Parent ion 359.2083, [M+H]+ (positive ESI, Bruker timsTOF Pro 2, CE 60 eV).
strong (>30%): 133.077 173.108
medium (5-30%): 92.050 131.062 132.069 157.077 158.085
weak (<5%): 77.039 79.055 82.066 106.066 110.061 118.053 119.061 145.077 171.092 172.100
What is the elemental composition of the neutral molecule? C19H26N4O3. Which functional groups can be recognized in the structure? amide; lactam; methoxy; benzene ring; imidazole. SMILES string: COCCN1CC(C(=O)NC(C)(C)c2nc3ccccc3n2C)CC1=O.
